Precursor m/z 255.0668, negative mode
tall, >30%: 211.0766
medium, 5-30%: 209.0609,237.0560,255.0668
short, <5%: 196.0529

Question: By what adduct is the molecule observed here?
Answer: [M-H]-
Question: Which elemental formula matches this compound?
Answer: C15H12O4
Question: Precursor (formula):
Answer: C15H11O4-
Question: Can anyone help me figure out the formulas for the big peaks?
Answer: 237.0560 C15H9O3-; 211.0766 C14H11O2-; 209.0609 C14H9O2-; 196.0529 C13H8O2-
Question: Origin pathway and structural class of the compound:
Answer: Shikimates and Phenylpropanoids / Coumarins / Isocoumarins
Question: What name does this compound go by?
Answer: Hydrangenol
Question: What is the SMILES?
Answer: c1cc(O)ccc1C1Cc2cccc(O)c2C(=O)O1
Question: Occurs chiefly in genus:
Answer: Hydrangea
Question: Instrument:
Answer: Orbitrap ID-X
Question: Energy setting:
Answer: 30% (normalized)
